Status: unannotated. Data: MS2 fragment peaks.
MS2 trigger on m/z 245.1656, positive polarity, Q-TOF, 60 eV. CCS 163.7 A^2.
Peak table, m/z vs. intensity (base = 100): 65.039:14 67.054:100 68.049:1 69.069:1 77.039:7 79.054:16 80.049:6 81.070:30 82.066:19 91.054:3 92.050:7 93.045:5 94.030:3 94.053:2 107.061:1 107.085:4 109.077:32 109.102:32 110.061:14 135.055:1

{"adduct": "[M+H]+", "fragments": "109.102 C8H13+, 109.077 C6H9N2+, 82.066 C5H8N+, 81.070 C6H9+, 67.054 C5H7+", "formula": "C15H20N2O", "smiles": "Cc1ccc(NC(=O)C23CCCC2CCC3)cn1"}
